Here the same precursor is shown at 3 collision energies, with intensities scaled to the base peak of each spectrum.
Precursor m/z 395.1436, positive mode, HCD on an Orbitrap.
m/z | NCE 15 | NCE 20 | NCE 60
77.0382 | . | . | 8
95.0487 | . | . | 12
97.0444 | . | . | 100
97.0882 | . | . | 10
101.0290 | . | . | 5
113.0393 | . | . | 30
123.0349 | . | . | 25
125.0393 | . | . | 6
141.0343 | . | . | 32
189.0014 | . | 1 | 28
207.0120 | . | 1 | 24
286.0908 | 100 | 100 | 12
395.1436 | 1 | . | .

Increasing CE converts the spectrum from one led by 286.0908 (C13H17FNO3S+) to one led by 97.0444 (C6H6F+).
Adduct: [M+H]+
Formula: C19H23FN2O4S
Smiles: COc1ccc(F)cc1S(=O)(=O)N1CCC(COc2ncccc2C)CC1
